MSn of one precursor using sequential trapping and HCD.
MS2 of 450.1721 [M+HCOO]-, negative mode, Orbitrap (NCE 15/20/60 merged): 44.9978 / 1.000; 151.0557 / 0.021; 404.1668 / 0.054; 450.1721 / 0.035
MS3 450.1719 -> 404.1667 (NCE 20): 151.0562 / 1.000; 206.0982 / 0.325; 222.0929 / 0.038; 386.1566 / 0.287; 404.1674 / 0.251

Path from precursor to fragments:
C23H26F2NO6- -(CH2O2)-> C22H24F2NO4-
Elemental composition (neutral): C22H25F2NO4. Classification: 1-benzopyrans. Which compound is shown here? Levonebivolol. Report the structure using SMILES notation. OC(CNCC(O)C1CCc2cc(F)ccc2O1)C1CCc2cc(F)ccc2O1.
